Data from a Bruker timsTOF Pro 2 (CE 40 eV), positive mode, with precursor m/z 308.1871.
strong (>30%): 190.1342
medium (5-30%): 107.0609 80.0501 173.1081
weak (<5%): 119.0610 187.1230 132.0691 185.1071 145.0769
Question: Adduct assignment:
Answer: [M+H]+
Question: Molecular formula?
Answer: C18H21N5
Question: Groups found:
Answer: tertiary amine; aniline nitrogen; benzene ring; pyridine; piperidine; imidazole
Question: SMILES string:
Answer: Nc1cc(CN2CCCCC2c2nc3ccccc3[nH]2)ccn1
